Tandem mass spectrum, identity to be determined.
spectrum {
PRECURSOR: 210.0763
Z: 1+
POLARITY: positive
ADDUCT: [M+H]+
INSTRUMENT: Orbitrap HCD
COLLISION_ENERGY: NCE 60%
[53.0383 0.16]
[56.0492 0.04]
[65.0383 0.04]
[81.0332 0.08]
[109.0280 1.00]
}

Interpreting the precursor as [M+H]+ gives M = 210.0763 - 1.0073, i.e. 209.0690 Da.
Even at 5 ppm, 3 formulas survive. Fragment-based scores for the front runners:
C10H11NO4 +1.0 ppm, 100%
C8H13F2NOS +2.1 ppm, 24%
C7H12FNO5 -4.4 ppm, 15%
Assigning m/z 109.0280 as C6H5O2+ works for C10H11NO4; the same peak has no subformula in C8H13F2NOS.
Final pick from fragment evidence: C10H11NO4, at +1.0 ppm, RDBE 6.
Interpretation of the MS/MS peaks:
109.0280 C6H5O2+, loss of C4H7NO2
81.0332 C5H5O+, loss of C5H7NO3
65.0383 C5H5+, loss of C5H7NO4
56.0492 C3H6N+, loss of C7H6O4
53.0383 C4H5+, loss of C6H7NO4
Structural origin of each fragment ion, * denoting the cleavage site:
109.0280 *C(=O)c1occc1C
81.0332 *c1occc1C
56.0492 *NC1(*)CC1
Structure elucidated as OC(=O)C1(NC(=O)c2occc2C)CC1; its formula is C10H11NO4.
